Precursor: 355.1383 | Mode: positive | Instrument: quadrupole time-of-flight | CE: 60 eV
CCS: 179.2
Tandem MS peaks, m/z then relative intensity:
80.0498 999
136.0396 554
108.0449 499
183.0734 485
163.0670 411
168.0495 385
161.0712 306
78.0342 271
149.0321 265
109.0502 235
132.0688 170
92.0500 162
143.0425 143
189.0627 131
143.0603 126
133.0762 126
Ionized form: [M+H]+. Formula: C16H17F3N4O2. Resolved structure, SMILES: Cn1ccc(C(=O)NCC2CCc3nc(C(F)(F)F)cn3C2)cc1=O.
